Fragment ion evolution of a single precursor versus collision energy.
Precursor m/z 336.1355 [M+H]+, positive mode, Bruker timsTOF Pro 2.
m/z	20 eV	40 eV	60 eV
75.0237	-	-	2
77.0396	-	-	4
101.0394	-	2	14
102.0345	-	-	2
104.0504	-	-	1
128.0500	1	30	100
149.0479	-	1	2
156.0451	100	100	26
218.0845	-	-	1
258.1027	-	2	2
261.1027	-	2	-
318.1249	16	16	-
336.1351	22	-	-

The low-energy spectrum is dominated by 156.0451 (C10H6NO+), the high-energy spectrum by 128.0500 (C9H6N+).
Question: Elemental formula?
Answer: C19H17N3O3
Question: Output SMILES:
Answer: c1cnc2c(C(=O)Nc3ccc(N(C)C(=O)OC)cc3)cccc2c1
